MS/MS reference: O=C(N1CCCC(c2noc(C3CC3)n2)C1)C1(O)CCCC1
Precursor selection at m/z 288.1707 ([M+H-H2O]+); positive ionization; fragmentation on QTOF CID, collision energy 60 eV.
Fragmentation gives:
65.040(8) C5H5+
67.054(33) C5H7+
95.050(100) C6H7O+
109.076(2) C6H9N2+
126.104(15) C6H12N3+
194.132(4)
Ion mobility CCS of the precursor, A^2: 166.6
